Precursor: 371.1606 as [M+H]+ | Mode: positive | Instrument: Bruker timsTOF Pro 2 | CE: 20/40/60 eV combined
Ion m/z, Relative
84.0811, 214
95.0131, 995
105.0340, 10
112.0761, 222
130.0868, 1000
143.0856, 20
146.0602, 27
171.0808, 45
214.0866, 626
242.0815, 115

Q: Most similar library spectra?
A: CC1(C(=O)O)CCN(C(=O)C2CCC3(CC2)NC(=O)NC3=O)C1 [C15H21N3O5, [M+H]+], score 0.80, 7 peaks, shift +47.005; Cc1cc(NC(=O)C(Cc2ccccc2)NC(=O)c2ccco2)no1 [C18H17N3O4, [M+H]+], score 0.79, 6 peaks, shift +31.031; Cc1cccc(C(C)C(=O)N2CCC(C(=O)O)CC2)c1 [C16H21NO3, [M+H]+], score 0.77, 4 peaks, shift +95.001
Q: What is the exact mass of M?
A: 370.1529
Q: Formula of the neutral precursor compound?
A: C20H22N2O5
Q: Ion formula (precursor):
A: C20H23N2O5+
Q: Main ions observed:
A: 214.0866 C13H12NO2+; 130.0868 C6H12NO2+; 95.0131 C5H3O2+
Q: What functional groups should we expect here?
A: carboxylic acid; amide; benzene ring; piperidine; furan
Q: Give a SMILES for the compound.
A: O=C(NC(Cc1ccccc1)C(=O)N1CCCC(C(=O)O)C1)c1ccco1
